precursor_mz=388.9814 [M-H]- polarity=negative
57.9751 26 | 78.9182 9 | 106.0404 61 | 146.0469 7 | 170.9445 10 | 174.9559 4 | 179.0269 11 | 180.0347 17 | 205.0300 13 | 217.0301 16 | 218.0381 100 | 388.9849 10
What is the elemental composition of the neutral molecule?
C14H11BrN6OS
Enter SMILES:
Cc1cc(-c2nnc3sc(COc4ccc(Br)cc4)nn23)n[nH]1
MS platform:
Orbitrap ID-X
Which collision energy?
NCE 15/20/60 merged
